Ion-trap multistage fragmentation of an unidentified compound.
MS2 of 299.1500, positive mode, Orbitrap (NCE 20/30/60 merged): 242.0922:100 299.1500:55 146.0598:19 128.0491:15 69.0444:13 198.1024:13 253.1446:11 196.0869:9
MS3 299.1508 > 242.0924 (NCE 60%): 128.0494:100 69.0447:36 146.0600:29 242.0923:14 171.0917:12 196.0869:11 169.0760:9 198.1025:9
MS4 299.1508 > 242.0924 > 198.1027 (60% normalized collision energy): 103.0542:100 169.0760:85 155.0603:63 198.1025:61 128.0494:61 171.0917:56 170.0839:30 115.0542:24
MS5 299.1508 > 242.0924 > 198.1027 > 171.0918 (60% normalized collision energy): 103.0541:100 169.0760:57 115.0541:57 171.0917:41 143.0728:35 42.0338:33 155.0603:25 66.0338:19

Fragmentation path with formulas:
C16H19N4O2+ -(C3H7N)-> C13H12N3O2+ -(CO2)-> C12H12N3+ -(CHN)-> C11H11N2+
Give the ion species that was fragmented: [M+H]+. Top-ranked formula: C16H18N4O2. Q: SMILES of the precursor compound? CN1CCN(c2nc(C(=O)O)cc(-c3ccccc3)n2)CC1.
